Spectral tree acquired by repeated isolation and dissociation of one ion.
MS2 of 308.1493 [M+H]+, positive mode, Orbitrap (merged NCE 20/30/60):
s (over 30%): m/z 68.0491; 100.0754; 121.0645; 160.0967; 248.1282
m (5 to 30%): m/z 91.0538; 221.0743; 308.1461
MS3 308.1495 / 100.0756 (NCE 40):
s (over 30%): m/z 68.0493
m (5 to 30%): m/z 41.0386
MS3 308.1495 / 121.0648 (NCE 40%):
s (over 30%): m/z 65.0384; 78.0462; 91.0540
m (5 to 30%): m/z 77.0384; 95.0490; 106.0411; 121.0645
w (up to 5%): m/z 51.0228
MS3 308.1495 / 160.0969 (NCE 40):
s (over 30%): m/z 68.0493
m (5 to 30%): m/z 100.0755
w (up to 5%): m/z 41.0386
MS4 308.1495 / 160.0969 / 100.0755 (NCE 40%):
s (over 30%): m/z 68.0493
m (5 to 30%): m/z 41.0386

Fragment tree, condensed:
C16H22NO5+, minus C11H12O4 gives C5H10NO+
C16H22NO5+, minus C8H13NO4 gives C8H9O+
C16H22NO5+, minus C9H8O2 gives C7H14NO3+, minus C2H4O2 gives C5H10NO+
Formula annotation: C16H21NO5
2D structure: COC(=O)C1CC(OC)CN1C(=O)Cc1cccc(OC)c1
